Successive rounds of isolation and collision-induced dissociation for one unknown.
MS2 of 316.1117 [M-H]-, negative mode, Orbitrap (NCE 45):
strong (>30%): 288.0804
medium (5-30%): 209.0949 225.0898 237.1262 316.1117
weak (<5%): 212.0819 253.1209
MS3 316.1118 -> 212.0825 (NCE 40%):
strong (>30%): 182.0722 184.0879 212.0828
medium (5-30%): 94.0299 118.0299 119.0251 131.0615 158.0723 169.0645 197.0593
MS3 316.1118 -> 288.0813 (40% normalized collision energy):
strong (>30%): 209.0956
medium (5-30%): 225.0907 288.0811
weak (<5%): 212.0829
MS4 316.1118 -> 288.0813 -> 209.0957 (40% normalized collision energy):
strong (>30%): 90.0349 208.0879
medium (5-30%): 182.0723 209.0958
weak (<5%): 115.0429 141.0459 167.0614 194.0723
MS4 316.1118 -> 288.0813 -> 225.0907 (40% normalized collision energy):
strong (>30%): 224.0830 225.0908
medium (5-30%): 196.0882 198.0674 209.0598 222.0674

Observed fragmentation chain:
C16H18N3O2S- -(C2H4)-> C14H14N3O2S- -(CH3O2S)-> C13H11N3-
{"formula": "C16H19N3O2S", "smiles": "Cc1nc(Nc2ccc(S(C)(=O)=O)cc2)cc(C2CCC2)n1", "name": "6-cyclobutyl-N-(4-methanesulfonylphenyl)-2-methylpyrimidin-4-amine"}
